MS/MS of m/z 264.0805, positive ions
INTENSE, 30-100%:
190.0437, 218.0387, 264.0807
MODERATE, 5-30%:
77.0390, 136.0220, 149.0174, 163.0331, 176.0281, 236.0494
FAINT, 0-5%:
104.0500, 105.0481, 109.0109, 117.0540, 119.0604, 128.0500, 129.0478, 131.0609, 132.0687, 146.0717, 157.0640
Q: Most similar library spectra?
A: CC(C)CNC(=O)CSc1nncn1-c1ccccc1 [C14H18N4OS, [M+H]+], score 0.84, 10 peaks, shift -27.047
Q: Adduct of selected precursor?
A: [M+H]+
Q: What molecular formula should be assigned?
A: C12H13N3O2S
Q: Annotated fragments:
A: 236.0494 C10H10N3O2S+, 218.0387 C10H8N3OS+, 190.0437 C9H8N3S+, 176.0281 C8H6N3S+, 77.0390 C6H5+
Q: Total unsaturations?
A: 8
Q: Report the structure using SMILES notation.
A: CCOC(=O)CSc1ncn(-c2ccccc2)n1
Q: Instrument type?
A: Bruker timsTOF Pro 2
Q: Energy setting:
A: stepped 20/40/60 eV
Q: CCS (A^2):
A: 157.0
